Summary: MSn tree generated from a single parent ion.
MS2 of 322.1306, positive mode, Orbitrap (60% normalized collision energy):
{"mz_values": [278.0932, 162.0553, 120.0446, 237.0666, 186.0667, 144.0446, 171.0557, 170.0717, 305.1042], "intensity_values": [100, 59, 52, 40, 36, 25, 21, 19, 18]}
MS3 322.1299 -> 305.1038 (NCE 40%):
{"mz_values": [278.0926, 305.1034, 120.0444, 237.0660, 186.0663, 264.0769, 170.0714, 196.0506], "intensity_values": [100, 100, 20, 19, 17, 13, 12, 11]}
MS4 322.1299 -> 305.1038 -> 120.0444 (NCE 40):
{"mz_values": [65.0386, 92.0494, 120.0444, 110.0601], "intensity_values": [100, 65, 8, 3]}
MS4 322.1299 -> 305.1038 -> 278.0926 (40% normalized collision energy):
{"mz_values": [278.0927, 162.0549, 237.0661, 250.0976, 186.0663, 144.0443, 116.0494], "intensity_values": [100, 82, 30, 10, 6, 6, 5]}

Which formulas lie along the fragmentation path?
C17H16N5O2+ -(H3N)-> C17H13N4O2+ -(C10H7N3O)-> C7H6NO+
C17H16N5O2+ -(H3N)-> C17H13N4O2+ -(CHN)-> C16H12N3O2+
1. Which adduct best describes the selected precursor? [M+H]+
2. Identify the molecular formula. C17H15N5O2
3. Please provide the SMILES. NC(=O)c1ccccc1Nc1ccnc(Nc2cccc(O)c2)n1
